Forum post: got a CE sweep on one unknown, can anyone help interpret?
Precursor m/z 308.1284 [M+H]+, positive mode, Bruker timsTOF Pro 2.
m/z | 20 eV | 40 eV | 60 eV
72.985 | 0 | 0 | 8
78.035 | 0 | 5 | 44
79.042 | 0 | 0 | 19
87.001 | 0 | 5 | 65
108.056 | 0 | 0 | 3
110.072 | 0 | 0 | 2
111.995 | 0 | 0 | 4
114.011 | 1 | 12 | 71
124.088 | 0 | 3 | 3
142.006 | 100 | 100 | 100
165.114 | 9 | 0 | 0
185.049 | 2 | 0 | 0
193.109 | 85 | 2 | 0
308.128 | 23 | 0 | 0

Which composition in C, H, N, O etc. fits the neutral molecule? C14H18ClN5O. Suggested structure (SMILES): Cc1cc(N2CCN(C(=O)c3cc(Cl)cn3C)CC2)n[nH]1.
